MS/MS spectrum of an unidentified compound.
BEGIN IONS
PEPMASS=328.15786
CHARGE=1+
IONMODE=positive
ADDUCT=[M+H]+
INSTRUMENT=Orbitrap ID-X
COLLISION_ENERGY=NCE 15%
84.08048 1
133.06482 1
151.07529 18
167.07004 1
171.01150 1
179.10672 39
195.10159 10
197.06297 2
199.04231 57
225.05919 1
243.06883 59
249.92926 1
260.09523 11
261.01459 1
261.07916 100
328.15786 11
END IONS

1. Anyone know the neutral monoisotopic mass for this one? 327.1504
2. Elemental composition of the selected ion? C16H26NO4S+
3. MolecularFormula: C16H25NO4S
4. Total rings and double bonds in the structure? 5
5. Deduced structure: CCOc1cc(S(=O)(=O)NC2CCCC2)c(OCC)cc1C
